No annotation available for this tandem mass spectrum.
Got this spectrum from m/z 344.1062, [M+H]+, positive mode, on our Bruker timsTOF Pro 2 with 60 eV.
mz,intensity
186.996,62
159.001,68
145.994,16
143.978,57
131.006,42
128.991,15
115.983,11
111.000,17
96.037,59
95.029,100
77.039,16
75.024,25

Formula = C16H19ClFNO4
Smiles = COc1cc(Cl)c(F)c(C(=O)NC2CC(O)C23CCOCC3)c1
